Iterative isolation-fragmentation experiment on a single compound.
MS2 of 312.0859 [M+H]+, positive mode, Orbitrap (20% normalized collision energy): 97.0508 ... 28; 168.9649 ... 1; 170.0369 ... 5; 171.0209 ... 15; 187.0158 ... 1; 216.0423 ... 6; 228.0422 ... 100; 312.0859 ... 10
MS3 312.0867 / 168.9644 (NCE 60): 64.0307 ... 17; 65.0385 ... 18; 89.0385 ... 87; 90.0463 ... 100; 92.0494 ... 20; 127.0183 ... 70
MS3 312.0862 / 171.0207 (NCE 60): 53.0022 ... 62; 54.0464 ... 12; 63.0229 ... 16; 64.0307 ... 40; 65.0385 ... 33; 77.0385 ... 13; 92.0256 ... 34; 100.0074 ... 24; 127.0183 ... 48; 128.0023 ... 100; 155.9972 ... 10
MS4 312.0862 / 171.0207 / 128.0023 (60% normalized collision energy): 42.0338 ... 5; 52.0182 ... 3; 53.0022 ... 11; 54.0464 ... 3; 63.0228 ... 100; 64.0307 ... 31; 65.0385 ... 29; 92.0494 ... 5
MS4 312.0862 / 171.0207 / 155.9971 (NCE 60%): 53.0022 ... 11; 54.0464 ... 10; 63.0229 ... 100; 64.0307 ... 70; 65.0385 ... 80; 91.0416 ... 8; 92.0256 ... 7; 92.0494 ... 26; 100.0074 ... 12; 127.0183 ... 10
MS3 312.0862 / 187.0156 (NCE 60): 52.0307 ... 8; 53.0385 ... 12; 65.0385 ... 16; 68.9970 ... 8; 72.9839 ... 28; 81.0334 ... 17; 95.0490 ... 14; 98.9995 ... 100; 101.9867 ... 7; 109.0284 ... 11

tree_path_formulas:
C12H15ClN5O3+, minus C4H7N5O gives C8H8ClO2+, minus C2H3O gives C6H5ClO+
C12H15ClN5O3+, minus C4H7N5O gives C8H8ClO2+, minus CH3 gives C7H5ClO2+
Q: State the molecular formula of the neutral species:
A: C12H14ClN5O3
Q: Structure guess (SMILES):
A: COc1cc(CNc2ncn[nH]2)cc(Cl)c1OCC(N)=O
Q: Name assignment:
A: 2-{2-chloro-6-methoxy-4-[(1H-1,2,4-triazol-3-ylamino)methyl]phenoxy}acetamide
